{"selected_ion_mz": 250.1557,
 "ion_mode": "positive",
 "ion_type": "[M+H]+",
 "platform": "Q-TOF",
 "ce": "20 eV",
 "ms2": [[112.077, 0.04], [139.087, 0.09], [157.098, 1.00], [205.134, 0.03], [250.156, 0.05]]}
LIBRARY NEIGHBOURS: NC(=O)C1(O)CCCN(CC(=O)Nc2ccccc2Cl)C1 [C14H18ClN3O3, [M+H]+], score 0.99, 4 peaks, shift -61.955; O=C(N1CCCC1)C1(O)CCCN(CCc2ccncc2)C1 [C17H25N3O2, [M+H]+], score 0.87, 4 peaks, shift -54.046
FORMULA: C13H19N3O2
FRAGMENTS: 157.098 C7H13N2O2+, 139.087 C7H11N2O+, 112.077 C6H10NO+
GROUPS: amide, alcohol, tertiary amine, pyridine, piperidine
SMILES: NC(=O)C1(O)CCCN(CCc2ccncc2)C1
NAME: 3-hydroxy-1-[2-(pyridin-4-yl)ethyl]piperidine-3-carboxamide
